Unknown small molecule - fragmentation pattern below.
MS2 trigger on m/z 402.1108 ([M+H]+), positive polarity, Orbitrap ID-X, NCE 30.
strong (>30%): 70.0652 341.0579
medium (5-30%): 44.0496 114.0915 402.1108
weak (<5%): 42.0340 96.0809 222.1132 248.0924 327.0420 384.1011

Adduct [M+H]+ -> M = 402.1108 - 1.0073 = 401.1035 Da
Taking C21H20ClNO5 from the 89 candidates at 5 ppm (+1.3 ppm error, RDBE 12).
Fragments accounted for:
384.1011 C21H19ClNO4+, loss of water (H2O)
341.0579 C19H14ClO4+, loss of C2H7NO
248.0924 C13H14NO4+, loss of C8H7ClO
114.0915 C6H12NO+, loss of C15H9ClO4
96.0809 C6H10N+, loss of C15H11ClO5
70.0652 C4H8N+, loss of C17H13ClO5
44.0496 C2H6N+, loss of C19H15ClO5
42.0340 C2H4N+, loss of C19H17ClO5
These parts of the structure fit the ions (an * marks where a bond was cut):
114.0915 *C1CCN(C)CC1O
96.0809 *C1CCN(C)CC1*
70.0652 *CCN(C)C*
Result: Flavopiridol | C21H20ClNO5 | O=c1cc(-c2ccccc2Cl)oc2c(C3CCN(C)CC3O)c(O)cc(O)c12
What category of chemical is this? Flavones
